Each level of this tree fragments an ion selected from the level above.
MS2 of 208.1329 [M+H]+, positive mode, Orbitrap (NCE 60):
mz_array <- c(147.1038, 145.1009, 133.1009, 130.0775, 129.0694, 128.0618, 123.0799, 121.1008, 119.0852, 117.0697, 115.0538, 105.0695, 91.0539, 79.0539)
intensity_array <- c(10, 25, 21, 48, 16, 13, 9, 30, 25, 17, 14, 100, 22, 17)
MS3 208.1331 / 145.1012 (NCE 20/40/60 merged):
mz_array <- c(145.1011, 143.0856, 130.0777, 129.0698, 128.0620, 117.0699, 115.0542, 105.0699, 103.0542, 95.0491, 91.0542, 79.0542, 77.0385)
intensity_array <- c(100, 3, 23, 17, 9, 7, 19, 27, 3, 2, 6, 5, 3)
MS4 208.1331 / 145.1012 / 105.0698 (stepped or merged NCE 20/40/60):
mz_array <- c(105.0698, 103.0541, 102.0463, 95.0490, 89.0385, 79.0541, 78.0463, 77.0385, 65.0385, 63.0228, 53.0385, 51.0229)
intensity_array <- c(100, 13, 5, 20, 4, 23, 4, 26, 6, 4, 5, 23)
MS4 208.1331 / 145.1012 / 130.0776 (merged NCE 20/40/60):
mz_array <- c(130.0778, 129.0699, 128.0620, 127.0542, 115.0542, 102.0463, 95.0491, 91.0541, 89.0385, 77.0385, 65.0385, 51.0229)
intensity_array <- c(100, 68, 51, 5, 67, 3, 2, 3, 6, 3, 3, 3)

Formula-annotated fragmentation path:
C12H18NO2+, minus CH5NO2 gives C11H13+, minus C3H4 gives C8H9+
C12H18NO2+, minus CH5NO2 gives C11H13+, minus CH3 gives C10H10+
Which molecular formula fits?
C12H17NO2
Canonical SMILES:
Cc1cc(C)c(CC(N)C(=O)O)c(C)c1
Common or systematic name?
2-Amino-3-(2,4,6-trimethylphenyl)propanoic acid
What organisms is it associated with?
Mus musculus
